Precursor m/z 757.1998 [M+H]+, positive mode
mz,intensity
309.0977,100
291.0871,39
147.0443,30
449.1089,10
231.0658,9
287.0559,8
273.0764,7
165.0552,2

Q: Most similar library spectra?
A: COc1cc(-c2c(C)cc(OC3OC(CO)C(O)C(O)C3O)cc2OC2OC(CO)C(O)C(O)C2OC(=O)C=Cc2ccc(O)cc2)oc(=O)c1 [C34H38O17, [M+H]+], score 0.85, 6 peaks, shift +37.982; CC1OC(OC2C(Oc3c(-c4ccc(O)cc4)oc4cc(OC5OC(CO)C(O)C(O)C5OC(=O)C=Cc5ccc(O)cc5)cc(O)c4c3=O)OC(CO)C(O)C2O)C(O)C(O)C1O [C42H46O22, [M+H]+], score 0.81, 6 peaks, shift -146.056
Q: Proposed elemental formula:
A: C36H36O18
Q: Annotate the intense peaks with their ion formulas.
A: 449.1089 C21H21O11+; 309.0977 C15H17O7+; 291.0871 C15H15O6+; 287.0559 C15H11O6+; 273.0764 C15H13O5+; 231.0658 C13H11O4+; 147.0443 C9H7O2+
Q: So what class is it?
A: Phenylpropanoids and polyketides > Flavonoids > Flavonoid glycosides
Q: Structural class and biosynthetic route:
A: Shikimates and Phenylpropanoids > Flavonoids > Flavonols
Q: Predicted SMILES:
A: O=C(C=Cc1ccc(O)cc1)OC1C(Oc2c(-c3ccc(O)cc3)oc3cc(OC4OC(CO)C(O)C(O)C4O)cc(O)c3c2=O)OC(CO)C(O)C1O
Q: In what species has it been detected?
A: Ononis vaginalis, Allium victorialis
Q: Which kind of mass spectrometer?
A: Orbitrap ID-X
Q: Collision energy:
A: 15% (normalized)
